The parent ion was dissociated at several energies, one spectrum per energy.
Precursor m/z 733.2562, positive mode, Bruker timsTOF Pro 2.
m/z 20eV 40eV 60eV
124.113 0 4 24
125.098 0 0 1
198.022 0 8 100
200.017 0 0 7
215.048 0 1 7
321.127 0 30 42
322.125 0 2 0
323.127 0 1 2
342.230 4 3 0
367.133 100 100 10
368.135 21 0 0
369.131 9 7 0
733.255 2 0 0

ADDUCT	[2M+H]+
FRAGMENTS	198.022 C8H8NO3S+, 124.113 C8H14N+
FORMULA	C17H22N2O5S
SMILES	Cc1cc(C(=O)N2C(C(=O)O)CC3CCCCC32)ccc1S(N)(=O)=O
